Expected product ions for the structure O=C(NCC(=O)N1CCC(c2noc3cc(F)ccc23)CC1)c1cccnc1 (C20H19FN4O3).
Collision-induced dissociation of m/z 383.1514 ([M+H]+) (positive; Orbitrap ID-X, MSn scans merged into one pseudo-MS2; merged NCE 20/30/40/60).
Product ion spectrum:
51.023 | 12 "C4H3+"; 55.054 | 7 "C4H7+"; 56.049 | 11 "C3H6N+"; 78.034 | 15 "C5H4N+"; 84.081 | 10 "C5H10N+"; 94.065 | 21 "C6H8N+"; 95.073 | 28; 106.029 | 33 "C6H4NO+"; 135.055 | 17 "C7H7N2O+"; 163.050 | 8 "C8H7N2O2+"; 178.066 | 9 "C10H9FNO+"; 221.109 | 100 "C12H14FN2O+"
